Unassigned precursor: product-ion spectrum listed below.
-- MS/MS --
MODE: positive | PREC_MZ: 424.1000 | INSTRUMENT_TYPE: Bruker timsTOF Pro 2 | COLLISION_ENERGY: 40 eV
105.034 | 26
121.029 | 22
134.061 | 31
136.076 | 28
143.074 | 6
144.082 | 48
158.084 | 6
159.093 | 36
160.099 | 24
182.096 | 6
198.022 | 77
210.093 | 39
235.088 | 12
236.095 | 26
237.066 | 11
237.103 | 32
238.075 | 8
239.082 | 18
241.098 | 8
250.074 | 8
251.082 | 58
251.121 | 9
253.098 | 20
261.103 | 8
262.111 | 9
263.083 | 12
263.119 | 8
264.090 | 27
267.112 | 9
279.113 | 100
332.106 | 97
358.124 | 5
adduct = [M+H]+
formula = C18H21N3O5S2
smiles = CNS(=O)(=O)c1ccc(C(=O)Nc2ccc(C)c(N3CCCS3(=O)=O)c2)cc1
